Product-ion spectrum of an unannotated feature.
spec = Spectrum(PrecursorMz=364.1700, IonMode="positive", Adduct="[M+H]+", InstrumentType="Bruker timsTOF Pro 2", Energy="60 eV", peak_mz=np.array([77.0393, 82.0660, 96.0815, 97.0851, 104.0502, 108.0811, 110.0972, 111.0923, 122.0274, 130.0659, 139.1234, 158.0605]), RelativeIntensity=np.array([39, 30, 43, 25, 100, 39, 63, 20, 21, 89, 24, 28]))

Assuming [M+H]+, subtracting the adduct gives 364.1700 - 1.0073 = 363.1627 Da for the neutral.
62 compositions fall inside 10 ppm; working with C18H25N3O3S (+2.9 ppm; RDBE 8).
Main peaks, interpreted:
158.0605 C10H8NO+, loss of C8H18N2O2S
139.1234 C8H15N2+, loss of C10H11NO3S
130.0659 C9H8N+, loss of C9H18N2O3S
122.0274 C3H8NO2S+, loss of C15H18N2O
110.0972 C7H12N+, loss of C11H14N2O3S
108.0811 C7H10N+, loss of C11H16N2O3S
96.0815 C6H10N+, loss of C12H16N2O3S
82.0660 C5H8N+, loss of C13H18N2O3S
77.0393 C6H5+, loss of C12H21N3O3S; phenyl
Result: N-methyl-N-({1-[(3-phenyl-1,2-oxazol-5-yl)methyl]piperidin-3-yl}methyl)methanesulfonamide | C18H25N3O3S | CN(CC1CCCN(Cc2cc(-c3ccccc3)no2)C1)S(C)(=O)=O
